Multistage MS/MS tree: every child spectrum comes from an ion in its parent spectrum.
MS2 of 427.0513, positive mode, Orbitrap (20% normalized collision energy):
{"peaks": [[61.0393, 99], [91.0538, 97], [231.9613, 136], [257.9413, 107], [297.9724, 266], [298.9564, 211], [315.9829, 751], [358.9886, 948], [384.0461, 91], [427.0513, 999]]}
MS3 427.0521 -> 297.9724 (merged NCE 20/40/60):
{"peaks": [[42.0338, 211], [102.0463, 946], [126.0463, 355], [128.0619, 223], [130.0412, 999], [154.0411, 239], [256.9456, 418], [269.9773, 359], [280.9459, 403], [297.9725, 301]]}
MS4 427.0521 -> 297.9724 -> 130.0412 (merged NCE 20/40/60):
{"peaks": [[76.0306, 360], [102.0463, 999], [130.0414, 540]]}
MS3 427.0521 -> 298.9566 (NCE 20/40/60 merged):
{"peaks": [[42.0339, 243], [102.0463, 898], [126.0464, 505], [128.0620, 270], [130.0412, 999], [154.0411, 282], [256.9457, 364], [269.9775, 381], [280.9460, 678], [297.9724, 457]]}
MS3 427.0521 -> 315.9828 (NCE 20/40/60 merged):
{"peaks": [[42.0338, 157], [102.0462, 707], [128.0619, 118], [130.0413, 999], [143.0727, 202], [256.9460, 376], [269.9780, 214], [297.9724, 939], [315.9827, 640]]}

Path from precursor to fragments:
C17H20IN2O3+ -(C6H11NO2)-> C11H9INO+
C17H20IN2O3+ -(C6H12N2O)-> C11H8IO2+
C17H20IN2O3+ -(C6H9NO)-> C11H11INO2+
1. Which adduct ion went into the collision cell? [M+H]+
2. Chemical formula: C17H19IN2O3
3. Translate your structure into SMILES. CC1=C(C(=O)OC2CCCC2)C(c2cccc(I)c2)NC(=O)N1
